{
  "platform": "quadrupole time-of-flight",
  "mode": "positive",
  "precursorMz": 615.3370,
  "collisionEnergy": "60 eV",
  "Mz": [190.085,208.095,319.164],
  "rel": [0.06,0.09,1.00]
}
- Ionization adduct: [2M+Na]+
- Candidate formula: C15H24N2O4
- Anyone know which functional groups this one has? carboxylic acid, amide, piperidine, pyrrolidine
- In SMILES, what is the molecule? CCCC(=O)N1CCCC1C(=O)N1CCCC(C(=O)O)C1
